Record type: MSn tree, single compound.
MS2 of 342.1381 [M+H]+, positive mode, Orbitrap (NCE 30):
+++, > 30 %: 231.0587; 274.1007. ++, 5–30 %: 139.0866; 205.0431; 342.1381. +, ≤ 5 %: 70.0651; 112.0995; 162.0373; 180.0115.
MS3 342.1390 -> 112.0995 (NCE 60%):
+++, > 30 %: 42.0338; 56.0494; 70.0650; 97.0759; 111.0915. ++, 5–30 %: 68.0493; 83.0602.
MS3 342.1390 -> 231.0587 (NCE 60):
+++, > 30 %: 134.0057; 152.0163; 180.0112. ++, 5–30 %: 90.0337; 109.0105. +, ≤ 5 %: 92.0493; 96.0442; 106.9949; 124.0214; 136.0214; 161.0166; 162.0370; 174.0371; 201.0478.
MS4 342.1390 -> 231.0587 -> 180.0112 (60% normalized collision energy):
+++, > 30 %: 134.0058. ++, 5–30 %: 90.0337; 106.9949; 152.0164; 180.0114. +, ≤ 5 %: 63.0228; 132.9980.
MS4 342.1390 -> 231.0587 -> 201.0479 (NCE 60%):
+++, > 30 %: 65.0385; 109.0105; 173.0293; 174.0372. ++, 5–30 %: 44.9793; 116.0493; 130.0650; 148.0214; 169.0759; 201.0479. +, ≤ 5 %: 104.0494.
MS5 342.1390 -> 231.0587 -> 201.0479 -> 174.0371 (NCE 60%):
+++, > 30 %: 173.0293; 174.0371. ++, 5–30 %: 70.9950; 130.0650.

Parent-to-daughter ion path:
C17H20N5OS+ -(C11H8N3OS)-> C6H12N2+
C17H20N5OS+ -(C5H9N3)-> C12H11N2OS+ -(CH2O)-> C11H9N2S+ -(CHN)-> C10H8NS+
{"formula": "C17H19N5OS", "smiles": "O=C(c1nc2ccccc2s1)N1CCN(CCn2cccn2)CC1", "name": "(4-(2-(1H-pyrazol-1-yl)ethyl)piperazin-1-yl)(benzo)d(thiazol-2-yl)methanone"}
